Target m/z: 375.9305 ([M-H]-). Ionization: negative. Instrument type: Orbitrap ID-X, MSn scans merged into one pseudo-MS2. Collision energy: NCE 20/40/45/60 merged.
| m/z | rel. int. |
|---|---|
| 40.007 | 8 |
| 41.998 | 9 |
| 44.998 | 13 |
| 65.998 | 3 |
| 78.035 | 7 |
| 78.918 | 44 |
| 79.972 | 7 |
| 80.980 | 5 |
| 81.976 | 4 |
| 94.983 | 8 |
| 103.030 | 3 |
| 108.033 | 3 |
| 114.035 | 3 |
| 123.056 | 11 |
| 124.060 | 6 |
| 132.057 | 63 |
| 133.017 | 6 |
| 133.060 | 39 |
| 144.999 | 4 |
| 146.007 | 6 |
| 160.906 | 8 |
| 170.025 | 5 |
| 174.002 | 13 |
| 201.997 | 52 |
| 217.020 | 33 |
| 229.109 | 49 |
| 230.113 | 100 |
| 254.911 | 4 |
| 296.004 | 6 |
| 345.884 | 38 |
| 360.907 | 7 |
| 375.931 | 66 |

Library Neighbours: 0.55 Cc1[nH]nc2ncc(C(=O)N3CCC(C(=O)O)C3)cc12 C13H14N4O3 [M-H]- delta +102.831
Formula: C12H12BrNO4S2
Precursor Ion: C12H11BrNO4S2-
Diagnostic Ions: 78.918 = bromide
Smiles: COc1ccc(OC)c(NS(=O)(=O)c2ccc(Br)s2)c1
Name: 5-bromo-N-(2,5-dimethoxyphenyl)thiophene-2-sulfonamide
